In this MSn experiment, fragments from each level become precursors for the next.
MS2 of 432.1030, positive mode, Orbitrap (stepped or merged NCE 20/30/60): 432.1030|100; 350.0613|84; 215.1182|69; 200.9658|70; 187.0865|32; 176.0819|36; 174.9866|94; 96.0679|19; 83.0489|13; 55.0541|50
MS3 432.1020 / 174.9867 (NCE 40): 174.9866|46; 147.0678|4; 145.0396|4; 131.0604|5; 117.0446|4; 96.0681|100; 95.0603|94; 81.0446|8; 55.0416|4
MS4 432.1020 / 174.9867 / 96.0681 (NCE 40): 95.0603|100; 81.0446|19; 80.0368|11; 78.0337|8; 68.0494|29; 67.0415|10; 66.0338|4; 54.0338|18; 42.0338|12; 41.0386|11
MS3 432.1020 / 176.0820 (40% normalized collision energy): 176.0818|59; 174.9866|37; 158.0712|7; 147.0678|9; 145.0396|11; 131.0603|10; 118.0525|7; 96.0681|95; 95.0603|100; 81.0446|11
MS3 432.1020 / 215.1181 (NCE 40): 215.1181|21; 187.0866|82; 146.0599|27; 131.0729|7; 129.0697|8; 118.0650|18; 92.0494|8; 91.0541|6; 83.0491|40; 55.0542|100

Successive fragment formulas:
C19H23BrN5O2+, minus C14H15N3O2 gives C5H8BrN2+, minus Br gives C5H8N2+
C19H23BrN5O2+, minus C10H13BrN2O gives C9H10N3O+
C19H23BrN5O2+, minus C6H8BrN3O gives C13H15N2O+
Question: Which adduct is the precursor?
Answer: [M+H]+
Question: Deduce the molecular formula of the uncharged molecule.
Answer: C19H22BrN5O2
Question: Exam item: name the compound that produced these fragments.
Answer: N-(3-{N-[(4-bromo-1,3-dimethyl-1H-pyrazol-5-yl)carbonyl]ethanehydrazonoyl}phenyl)cyclobutanecarboxamide
Question: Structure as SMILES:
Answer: n1c(C)c(Br)c(C(=O)NN=C(C)c2cccc(NC(=O)C3CCC3)c2)n1C
